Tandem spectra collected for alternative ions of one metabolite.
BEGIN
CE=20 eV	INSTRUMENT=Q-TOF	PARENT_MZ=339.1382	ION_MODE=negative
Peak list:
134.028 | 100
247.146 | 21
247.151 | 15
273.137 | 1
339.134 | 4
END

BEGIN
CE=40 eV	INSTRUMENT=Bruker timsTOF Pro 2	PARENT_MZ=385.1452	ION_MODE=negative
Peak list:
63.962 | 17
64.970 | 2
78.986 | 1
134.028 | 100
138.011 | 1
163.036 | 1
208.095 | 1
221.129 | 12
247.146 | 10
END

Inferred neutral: 340.1455 from 339.1382 as [M-H]-, 340.1470 from 385.1452 as [M+HCOO]-
Q: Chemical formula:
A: C16H24N2O4S
Q: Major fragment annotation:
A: from the [M+HCOO]- precursor, 247.146 C14H19N2O2-, 221.129 C12H17N2O2-, 134.028 C4H8NO2S-, 63.962 O2S-
Q: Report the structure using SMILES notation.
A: COc1ccc(CC(C)CNC(=O)N2CCS(=O)(=O)CC2)cc1
Q: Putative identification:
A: N-{2-[(4-methoxyphenyl)methyl]propyl}-1,1-dioxo-1lambda6-thiomorpholine-4-carboxamide
